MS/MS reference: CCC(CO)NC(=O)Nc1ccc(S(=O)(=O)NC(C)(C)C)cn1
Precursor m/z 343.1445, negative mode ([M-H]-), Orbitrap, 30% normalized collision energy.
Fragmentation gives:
  93.0454;196
  158.9919;170
  162.9825;93
  206.9728;143
  228.0814;1000 [C9H14N3O2S-]
